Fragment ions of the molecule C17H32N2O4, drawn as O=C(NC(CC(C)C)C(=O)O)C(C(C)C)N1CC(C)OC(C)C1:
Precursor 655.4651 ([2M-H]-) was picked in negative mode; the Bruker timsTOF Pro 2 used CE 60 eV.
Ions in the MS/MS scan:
DOMINANT: 130.0873 [C6H12NO2-], 327.2297 [C17H31N2O4-] | INTERMEDIATE: 197.1658 [C11H21N2O-], 283.2390 [C16H31N2O2-] | MINOR: 126.1282 [C8H16N-], 168.1390 [C10H18NO-], 223.1814 [C13H23N2O-], 239.2126 [C14H27N2O-]
